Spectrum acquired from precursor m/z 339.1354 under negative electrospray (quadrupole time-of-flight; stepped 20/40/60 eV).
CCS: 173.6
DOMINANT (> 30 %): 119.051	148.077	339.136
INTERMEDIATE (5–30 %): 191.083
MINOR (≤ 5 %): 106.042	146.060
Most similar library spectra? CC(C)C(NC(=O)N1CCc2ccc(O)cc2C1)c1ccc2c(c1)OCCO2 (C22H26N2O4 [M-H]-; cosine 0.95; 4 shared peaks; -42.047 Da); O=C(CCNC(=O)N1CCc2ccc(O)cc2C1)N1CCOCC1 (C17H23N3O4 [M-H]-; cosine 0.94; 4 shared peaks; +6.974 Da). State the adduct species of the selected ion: [M-H]-. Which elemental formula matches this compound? C19H20N2O4. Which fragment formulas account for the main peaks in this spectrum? 191.083 C10H11N2O2-, 148.077 C9H10NO-, 119.051 C8H7O-. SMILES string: O=C(NCc1ccc2c(c1)OCCO2)N1CCc2ccc(O)cc2C1.
